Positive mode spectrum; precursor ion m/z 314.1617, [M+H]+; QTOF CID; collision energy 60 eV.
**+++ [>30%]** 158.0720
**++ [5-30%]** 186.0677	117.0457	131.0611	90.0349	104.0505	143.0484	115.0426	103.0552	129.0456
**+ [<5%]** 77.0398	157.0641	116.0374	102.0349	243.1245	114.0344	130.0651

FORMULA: C16H19N5O2
SMILES: CC1C(=O)N(C)CCN1C(=O)c1ccc(-c2ncn(C)n2)cc1
